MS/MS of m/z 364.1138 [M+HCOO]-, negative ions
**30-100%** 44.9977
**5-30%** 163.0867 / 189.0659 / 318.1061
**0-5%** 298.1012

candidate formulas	C16H18FN3OS (+0.4 ppm), C15H20ClF2NO2 (+1.7 ppm), C18H22ClNS (-1.7 ppm), C13H19F2N3O2S (-3.2 ppm), C10H21Cl2F2N5 (+4.4 ppm); 21 CHNOPSFCl formulas within 5 ppm
formula	C16H18FN3OS
fragments	298.1012 C16H16N3OS-
smiles	O=C(CCc1ccccc1F)NC1CCN(c2nccs2)C1
instrument	Orbitrap ID-X
collision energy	NCE 15%
